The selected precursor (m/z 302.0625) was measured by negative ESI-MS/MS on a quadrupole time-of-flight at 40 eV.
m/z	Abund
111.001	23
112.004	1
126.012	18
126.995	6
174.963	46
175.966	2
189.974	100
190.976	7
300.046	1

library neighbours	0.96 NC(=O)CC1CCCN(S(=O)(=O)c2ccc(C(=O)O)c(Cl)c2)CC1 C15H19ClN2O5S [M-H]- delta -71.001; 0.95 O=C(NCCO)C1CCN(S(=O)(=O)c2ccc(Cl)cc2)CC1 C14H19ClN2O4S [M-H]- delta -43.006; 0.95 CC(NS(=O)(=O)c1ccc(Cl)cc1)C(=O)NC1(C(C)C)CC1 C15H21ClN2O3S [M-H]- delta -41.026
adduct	[M-H]-
formula	C13H18ClNO3S
fragments	189.974 C6H5ClNO2S-; 174.963 C6H4ClO2S-; 111.001 C6H4Cl-
smiles	O=S(=O)(NCC(O)C1CCCC1)c1cccc(Cl)c1
